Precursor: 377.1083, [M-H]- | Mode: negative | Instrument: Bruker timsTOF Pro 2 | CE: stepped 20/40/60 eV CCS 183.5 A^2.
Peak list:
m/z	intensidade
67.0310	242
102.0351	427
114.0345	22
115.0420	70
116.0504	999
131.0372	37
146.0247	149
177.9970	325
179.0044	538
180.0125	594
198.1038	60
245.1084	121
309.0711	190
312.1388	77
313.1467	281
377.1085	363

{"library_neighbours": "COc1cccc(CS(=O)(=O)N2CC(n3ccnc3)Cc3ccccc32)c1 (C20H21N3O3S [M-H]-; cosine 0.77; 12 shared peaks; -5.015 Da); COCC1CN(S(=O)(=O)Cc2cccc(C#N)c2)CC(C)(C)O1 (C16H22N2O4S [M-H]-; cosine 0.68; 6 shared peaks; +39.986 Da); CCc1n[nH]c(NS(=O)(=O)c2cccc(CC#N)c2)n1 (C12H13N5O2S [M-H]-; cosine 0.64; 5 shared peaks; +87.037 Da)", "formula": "C20H18N4O2S", "smiles": "N#Cc1cccc(CS(=O)(=O)N2CC(n3ccnc3)Cc3ccccc32)c1"}
